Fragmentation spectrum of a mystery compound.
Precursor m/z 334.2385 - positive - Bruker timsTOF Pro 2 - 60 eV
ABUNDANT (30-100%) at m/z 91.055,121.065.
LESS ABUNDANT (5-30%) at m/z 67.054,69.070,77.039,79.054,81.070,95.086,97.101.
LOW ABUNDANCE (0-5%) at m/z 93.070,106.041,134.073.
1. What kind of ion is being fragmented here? [M+H]+
2. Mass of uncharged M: 333.2304
3. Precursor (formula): C20H32NO3+
4. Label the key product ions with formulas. 121.065 C8H9O+, 91.055 C7H7+, 81.070 C6H9+
5. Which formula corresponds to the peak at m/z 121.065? C8H9O+
6. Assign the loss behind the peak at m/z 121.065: C12H23NO2
7. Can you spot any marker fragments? 91.055 = benzyl/tropylium, 77.039 = phenyl
8. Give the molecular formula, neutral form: C20H31NO3
9. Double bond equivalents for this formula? 6
10. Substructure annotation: amide; methoxy; benzene ring
11. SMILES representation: COc1cccc(CC(C)NC(=O)C(C)(C)CC2CCOCC2)c1
